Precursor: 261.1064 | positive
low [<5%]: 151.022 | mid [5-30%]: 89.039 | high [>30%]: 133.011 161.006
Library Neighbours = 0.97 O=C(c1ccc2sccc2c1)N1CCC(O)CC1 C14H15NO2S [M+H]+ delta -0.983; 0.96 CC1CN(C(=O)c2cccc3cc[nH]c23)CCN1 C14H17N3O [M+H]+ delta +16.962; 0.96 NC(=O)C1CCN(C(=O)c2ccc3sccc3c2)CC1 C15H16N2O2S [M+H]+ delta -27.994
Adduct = [M+H]+
Neutral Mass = 260.0983
Formula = C14H16N2OS
Fragments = 161.006 C9H5OS+, 133.011 C8H5S+
Smiles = NC1CCN(C(=O)c2ccc3sccc3c2)CC1
Instrument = Bruker timsTOF Pro 2
Collision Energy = 40 eV
Ccs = 160.1
